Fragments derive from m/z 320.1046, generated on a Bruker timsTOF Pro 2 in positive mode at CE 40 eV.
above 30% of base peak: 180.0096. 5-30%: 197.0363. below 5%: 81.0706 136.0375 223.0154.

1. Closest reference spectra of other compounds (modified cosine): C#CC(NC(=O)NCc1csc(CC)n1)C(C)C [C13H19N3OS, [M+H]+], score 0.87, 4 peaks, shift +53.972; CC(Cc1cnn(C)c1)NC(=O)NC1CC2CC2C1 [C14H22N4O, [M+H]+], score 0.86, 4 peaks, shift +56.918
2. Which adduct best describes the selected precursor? [M+H]+
3. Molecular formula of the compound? C13H16F3N3OS
4. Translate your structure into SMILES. Cc1csc(C(NC(=O)NC2CC3CC3C2)C(F)(F)F)n1
